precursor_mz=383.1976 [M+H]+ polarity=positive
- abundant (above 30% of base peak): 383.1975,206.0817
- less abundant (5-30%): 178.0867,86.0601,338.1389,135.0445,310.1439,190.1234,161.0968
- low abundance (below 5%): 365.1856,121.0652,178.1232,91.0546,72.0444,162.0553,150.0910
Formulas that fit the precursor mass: C22H26N2O4 (+2.8 ppm), C16H35N2O2PS2 (+6.7 ppm), C12H27F5N6S (-9.1 ppm), C20H26N6S (-9.5 ppm); 70 CHNOPSFCl formulas within 10 ppm. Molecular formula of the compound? C22H26N2O4. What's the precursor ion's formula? C22H27N2O4+. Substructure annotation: amide; methoxy; benzene ring; pyrrolidine. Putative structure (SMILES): COc1ccccc1C1CCN(C(=O)c2ccccc2OCC(=O)N(C)C)C1. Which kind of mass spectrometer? Bruker timsTOF Pro 2. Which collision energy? stepped 20/40/60 eV. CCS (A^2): 196.1.
